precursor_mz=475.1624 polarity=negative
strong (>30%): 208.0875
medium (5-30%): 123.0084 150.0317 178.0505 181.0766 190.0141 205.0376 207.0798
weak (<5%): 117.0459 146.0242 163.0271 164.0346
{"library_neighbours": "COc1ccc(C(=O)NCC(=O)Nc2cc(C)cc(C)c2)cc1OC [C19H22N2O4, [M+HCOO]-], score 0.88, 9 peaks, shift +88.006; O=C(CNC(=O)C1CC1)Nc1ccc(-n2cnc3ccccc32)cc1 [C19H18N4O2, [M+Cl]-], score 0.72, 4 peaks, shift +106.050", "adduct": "[M+HCOO]-", "neutral_mass": "430.1641", "candidate_formulas": "C24H22N4O4 (+0.2 ppm), C20H27FO9 (+0.7 ppm), C15H32FN4O3PS2 (+1.0 ppm), C25H23FN4S (+3.4 ppm), C18H31N4O2PS2 (+3.7 ppm); 95 CHNOPSFCl formulas within 5 ppm", "formula": "C24H22N4O4", "precursor_ion": "C25H23N4O6-", "smiles": "COc1ccc(C(=O)NCC(=O)Nc2ccc(-n3cnc4ccccc43)cc2)cc1OC", "instrument": "Orbitrap ID-X", "collision_energy": "60% (normalized)"}
